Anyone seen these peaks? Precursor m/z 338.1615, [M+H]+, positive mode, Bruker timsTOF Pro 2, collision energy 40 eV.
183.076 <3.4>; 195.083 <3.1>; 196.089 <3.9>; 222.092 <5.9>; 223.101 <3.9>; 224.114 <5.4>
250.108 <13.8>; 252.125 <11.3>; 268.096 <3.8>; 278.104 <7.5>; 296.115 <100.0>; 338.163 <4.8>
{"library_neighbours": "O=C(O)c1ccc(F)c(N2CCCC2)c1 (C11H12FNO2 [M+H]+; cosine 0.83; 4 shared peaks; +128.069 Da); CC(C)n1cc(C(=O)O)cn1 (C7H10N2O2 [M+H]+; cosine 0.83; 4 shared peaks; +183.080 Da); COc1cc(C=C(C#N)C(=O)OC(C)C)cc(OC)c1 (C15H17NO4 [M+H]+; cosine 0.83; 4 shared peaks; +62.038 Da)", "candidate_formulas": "C18H19N5O2 (+1.0 ppm), C13H20ClN9 (+3.6 ppm), C18H24FNO2S (+9.0 ppm); 38 CHNOPSFCl formulas within 10 ppm", "formula": "C18H19N5O2", "smiles": "CC(C)n1ncc2c(C(=O)O)cc(C=Cc3cc4n(n3)CCC4)nc21"}
